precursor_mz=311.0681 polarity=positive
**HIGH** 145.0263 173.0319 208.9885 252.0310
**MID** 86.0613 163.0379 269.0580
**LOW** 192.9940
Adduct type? [M+H]+. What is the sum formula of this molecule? C11H13F3N2O3S. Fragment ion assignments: 269.0580 C9H12F3N2O2S+, 252.0310 C9H9F3NO2S+, 208.9885 C7H4F3O2S+, 145.0263 C7H4F3+, 86.0613 C4H8NO+. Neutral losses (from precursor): C2H2O (ketene) to 269.0580. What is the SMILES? CC(=O)NCCNS(=O)(=O)c1cccc(C(F)(F)F)c1. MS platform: Bruker timsTOF Pro 2. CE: 40 eV. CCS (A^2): 190.0.
